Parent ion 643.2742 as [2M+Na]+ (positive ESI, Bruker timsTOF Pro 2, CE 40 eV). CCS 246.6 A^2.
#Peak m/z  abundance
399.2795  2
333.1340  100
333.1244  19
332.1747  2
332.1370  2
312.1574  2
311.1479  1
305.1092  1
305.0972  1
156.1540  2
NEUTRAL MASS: 310.1430
FORMULA: C17H18N4O2
